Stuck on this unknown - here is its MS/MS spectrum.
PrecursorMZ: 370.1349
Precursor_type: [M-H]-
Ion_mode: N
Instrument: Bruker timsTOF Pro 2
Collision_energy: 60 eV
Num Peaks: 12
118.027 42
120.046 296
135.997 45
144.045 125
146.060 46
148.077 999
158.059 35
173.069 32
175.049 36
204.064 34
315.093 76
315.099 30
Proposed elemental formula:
C20H22ClN3O2
Connectivity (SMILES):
c1(C2CNCCN2C(=O)c2cc3c([nH]c2=O)CCCC3)cccc(Cl)c1
